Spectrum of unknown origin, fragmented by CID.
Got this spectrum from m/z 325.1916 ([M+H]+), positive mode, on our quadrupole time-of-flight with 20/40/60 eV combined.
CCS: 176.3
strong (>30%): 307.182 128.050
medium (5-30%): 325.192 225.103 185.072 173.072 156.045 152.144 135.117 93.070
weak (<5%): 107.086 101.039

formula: C20H24N2O2
smiles: O=C(c1nccc2ccccc12)N1CCCC1C1CCCCC1O
name: 2-[1-(isoquinoline-1-carbonyl)pyrrolidin-2-yl]cyclohexan-1-ol
